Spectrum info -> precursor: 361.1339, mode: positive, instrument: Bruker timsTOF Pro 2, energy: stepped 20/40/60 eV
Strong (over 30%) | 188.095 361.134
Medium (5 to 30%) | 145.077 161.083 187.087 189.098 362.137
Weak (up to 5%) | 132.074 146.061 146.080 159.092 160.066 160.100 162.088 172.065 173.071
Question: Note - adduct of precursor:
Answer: [M+H]+
Question: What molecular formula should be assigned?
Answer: C17H20N4O3S
Question: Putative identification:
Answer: N-(2-ethyl-4-oxo-1,4-dihydroquinolin-6-yl)-1-(propan-2-yl)-1H-imidazole-4-sulfonamide
Question: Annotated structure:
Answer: c1nc(S(=O)(=O)Nc2ccc3[nH]c(CC)cc(=O)c3c2)cn1C(C)C
